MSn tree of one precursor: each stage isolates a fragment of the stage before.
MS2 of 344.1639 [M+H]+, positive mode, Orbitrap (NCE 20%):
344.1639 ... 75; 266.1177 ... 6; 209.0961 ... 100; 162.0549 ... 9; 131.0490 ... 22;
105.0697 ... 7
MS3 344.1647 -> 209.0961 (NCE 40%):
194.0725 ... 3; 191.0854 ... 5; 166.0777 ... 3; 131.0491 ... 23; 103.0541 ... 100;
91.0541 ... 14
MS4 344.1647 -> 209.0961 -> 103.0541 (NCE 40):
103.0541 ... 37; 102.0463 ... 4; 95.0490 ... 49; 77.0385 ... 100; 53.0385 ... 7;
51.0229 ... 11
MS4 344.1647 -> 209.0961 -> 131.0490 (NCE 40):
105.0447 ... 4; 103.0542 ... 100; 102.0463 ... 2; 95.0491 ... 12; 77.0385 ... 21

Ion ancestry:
C23H22NO2+ -(C8H9NO)-> C15H13O+ -(C7H6O)-> C8H7+
C23H22NO2+ -(C8H9NO)-> C15H13O+ -(C6H6)-> C9H7O+
- Provide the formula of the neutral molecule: C23H21NO2
- Give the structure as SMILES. c1ccccc1CCc1ccccc1C(=O)Nc1cccc(C(C)=O)c1
